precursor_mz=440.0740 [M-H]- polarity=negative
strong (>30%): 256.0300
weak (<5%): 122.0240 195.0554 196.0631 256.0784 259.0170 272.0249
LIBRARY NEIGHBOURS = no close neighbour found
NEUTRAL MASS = 441.0817
CANDIDATE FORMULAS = C21H19N3O4S2 (-1.0 ppm), C14H21Cl2N5O7 (-1.2 ppm), C22H15N7S2 (-4.0 ppm); 146 CHNOPSFCl formulas within 5 ppm
FORMULA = C21H19N3O4S2
FRAGMENTS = 256.0300 C13H8N2O2S-
SMILES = Cc1ccc(C)c(NS(=O)(=O)c2ccc(NC3=NS(=O)(=O)c4ccccc43)cc2)c1
INSTRUMENT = Orbitrap ID-X
COLLISION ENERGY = NCE 60
